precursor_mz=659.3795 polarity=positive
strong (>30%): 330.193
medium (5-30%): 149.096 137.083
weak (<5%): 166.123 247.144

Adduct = [2M+H]+
Neutral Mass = 329.1852
Formula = C17H23N5O2
Groups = amide; methoxy; secondary amine; benzene ring
Smiles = c1cc(OC)c(CCNC(=O)C2Cn3c(C)nnc3CN2)cc1C
Instrument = Bruker timsTOF Pro 2
Collision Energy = 20/40/60 eV combined
Ccs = 252.7
